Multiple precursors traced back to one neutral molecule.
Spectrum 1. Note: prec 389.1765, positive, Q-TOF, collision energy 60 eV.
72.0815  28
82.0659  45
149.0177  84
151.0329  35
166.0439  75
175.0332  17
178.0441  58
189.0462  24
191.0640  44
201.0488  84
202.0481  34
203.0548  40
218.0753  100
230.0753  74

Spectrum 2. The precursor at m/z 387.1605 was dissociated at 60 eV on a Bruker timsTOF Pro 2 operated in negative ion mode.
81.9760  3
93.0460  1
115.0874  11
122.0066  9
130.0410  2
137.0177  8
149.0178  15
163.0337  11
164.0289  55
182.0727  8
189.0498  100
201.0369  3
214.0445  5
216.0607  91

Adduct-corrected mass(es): 388.1692 from 389.1765 as [M+H]+, 388.1678 from 387.1605 as [M-H]-.
Q: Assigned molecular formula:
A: C18H24N6O2S
Q: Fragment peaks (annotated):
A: from the [M-H]- precursor, 216.0607 C11H10N3S-; 189.0498 C10H9N2S-; 164.0289 C7H6N3S-; 163.0337 C8H7N2S-; 149.0178 C7H5N2S-
Q: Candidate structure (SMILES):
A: CCCC(NC(N)=O)C(=O)N1CC2C(C1)C2Nc1ncnc2scc(C)c12
